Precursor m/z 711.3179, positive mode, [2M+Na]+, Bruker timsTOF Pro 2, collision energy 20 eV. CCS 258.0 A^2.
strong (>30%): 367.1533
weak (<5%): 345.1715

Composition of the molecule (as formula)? C21H20N4O
Major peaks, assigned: 367.1533 C21H20N4NaO+
RDBE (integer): 14
